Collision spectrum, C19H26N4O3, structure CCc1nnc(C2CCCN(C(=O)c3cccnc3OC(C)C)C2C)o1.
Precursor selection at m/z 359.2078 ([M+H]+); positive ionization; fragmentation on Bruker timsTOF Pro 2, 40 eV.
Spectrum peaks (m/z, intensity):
• 94.0293(10.0) C5H4NO+
• 122.0241(100.0) C6H4NO2+
• 124.0397(3.9) C6H6NO2+
• 140.1187(4.7) C7H14N3+
• 153.1026(63.3) C8H13N2O+
• 164.0711(3.4) C9H10NO2+
• 179.1182(41.0) C10H15N2O+
• 196.1449(36.3) C10H18N3O+
